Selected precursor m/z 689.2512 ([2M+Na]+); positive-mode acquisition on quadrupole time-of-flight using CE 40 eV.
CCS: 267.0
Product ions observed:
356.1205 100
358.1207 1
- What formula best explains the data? C17H20FN3OS
